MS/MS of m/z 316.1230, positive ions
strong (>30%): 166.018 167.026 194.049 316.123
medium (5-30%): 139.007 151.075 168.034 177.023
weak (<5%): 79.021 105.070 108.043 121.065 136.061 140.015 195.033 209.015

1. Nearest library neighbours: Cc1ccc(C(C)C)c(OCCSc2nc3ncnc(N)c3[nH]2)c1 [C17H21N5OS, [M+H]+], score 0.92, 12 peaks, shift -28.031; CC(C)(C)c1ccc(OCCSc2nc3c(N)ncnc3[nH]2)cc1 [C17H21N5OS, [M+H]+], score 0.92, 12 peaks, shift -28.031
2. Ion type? [M+H]+
3. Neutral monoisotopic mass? 315.1154
4. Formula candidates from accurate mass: C15H23ClNO2P (+0.7 ppm), C15H17N5OS (+1.1 ppm), C10H12F3N9 (-3.3 ppm), C20H14FN3 (-4.6 ppm), C14H22ClN3OS (-4.7 ppm); 20 CHNOPSFCl formulas within 5 ppm
5. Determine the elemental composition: C15H17N5OS
6. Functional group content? thioether, benzene ring, imidazole, pyrimidine
7. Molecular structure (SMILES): Cc1ccc(OCCSc2nc3ncnc(N)c3[nH]2)cc1C
8. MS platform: Orbitrap ID-X
9. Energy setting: stepped or merged NCE 20/45/60
